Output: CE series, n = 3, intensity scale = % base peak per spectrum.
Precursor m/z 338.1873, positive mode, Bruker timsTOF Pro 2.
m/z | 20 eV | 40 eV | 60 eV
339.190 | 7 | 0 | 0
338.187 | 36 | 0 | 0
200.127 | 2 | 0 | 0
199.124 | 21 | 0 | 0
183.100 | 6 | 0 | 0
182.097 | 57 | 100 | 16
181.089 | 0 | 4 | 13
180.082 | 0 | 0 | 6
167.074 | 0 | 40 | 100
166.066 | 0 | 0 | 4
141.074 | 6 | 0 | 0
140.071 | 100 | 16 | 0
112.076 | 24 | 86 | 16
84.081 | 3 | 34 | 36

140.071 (C7H10NO2+) is most intense at low collision energy but is overtaken by 167.074 (C12H9N+) at high collision energy.
Q: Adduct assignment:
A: [M+H]+
Q: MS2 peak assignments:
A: 199.124 C13H15N2+, 182.097 C13H12N+, 181.089 C13H11N+, 167.074 C12H9N+, 140.071 C7H10NO2+, 112.076 C6H10NO+, 84.081 C5H10N+
Q: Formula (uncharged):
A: C20H23N3O2
Q: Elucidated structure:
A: Cc1cccc(C(NC(=O)CN2CCCCC2=O)c2ccccn2)c1
